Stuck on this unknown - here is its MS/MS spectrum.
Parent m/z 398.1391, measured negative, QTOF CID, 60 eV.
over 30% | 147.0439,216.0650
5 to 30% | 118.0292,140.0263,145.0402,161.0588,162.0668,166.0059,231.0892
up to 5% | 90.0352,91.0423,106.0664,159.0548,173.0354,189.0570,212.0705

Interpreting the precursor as [M-H]- gives M = 398.1391 + 1.0073, i.e. 399.1464 Da.
Taking C20H22ClN5O2 from the 117 candidates at 10 ppm (+0.4 ppm error, RDBE 12).
Reading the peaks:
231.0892 C11H11N4O2-, loss of C9H10ClN
162.0668 C8H8N3O-, loss of C12H13ClN2O
145.0402 C8H5N2O-, loss of C12H16ClN3O
140.0263 C8H2N3-, loss of C12H19ClN2O2
91.0423 C6H5N-, loss of C14H16ClN4O2
Identified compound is 4-[4-(5-chloro-2-methylphenyl)piperazine-1-carbonyl]-1,6-dimethyl-1H,2H,3H-pyrazolo[3,4-b]pyridin-3-one; C20H22ClN5O2; O=c1[nH]n(C)c2nc(C)cc(C(=O)N3CCN(c4cc(Cl)ccc4C)CC3)c12
